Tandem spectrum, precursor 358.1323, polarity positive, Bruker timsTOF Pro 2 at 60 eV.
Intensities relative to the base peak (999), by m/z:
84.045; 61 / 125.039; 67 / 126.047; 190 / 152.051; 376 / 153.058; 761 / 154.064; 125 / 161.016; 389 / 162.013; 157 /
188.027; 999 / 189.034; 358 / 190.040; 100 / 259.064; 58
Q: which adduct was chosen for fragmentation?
[M+H]+
What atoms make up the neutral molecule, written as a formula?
C19H20ClN3O2
Which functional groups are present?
amide, lactam, benzene ring, pyridine, aryl chloride
Proposed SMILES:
CC(C)N1CCC(NC(=O)c2cncc(-c3ccc(Cl)cc3)c2)C1=O
